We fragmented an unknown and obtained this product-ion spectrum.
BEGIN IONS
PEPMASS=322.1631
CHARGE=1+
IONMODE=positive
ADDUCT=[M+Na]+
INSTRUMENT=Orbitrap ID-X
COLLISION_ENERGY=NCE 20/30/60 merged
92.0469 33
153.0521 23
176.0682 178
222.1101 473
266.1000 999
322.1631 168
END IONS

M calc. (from [M+Na]+): 322.1631 - 22.9892 = 299.1739 Da
A 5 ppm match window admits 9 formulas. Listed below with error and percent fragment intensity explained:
C16H29NS2 -0.9 ppm, 71%
C11H21F4N5 +1.9 ppm, 61%
C15H25NO5 +2.0 ppm, 100%
C13H27F2NO2S +2.8 ppm, 88%
Assigning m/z 153.0521 as C6H10NaO3+ works for C15H25NO5; the same peak has no subformula in C13H27F2NO2S.
Most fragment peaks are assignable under C15H25NO5, so it is kept (+2.0 ppm, RDBE 4).
Key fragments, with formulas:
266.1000 C11H17NNaO5+, loss of butene (C4H8)
222.1101 C10H17NNaO3+, loss of C5H8O2 (Boc group as isobutene + CO2)
176.0682 C8H11NNaO2+, loss of C7H14O3
92.0469 C4H7NNa+, loss of C11H18O5
Here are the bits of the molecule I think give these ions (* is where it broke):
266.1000 *OC(=O)N1CCCC1C(=O)C(C)C(=O)OCC
92.0469 *C1CCCN1*
ID: CCOC(=O)C(C)C(=O)C1CCCN1C(=O)OC(C)(C)C  FORMULA: C15H25NO5
